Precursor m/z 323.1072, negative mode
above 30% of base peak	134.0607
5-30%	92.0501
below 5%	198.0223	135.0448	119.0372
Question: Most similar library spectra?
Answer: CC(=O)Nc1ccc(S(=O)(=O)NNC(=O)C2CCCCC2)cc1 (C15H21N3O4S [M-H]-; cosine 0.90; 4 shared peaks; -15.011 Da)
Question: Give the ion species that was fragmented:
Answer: [M-H]-
Question: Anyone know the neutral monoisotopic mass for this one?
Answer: 324.1144
Question: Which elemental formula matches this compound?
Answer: C15H20N2O4S
Question: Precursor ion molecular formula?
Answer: C15H19N2O4S-
Question: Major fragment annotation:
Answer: 198.0223 C8H8NO3S-; 92.0501 C6H6N-
Question: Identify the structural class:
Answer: Organooxygen compounds / Carbonyl compounds
Question: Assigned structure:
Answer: CC(=O)c1ccc(S(=O)(=O)NC(=O)NC2CCCCC2)cc1
Question: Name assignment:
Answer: acetohexamide
Question: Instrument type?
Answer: Orbitrap ID-X
Question: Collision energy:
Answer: NCE 60%
